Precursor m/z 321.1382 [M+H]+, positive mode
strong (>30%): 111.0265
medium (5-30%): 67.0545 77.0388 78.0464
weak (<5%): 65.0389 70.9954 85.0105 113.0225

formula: C15H20N4O2S
fragments: 113.0225 C3H3N3O2+, 111.0265 C6H7S+, 78.0464 C6H6+, 77.0388 C6H5+, 67.0545 C5H7+
groups: ester; methoxy; tertiary amine; piperidine; thiophene
smiles: c1(C(=O)OC)cn(C2CCN(Cc3ccc(C)s3)CC2)nn1
name: methyl 1-{1-[(5-methylthiophen-2-yl)methyl]piperidin-4-yl}-1H-1,2,3-triazole-4-carboxylate
instrument: Bruker timsTOF Pro 2
collision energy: 60 eV
ccs: 178.2
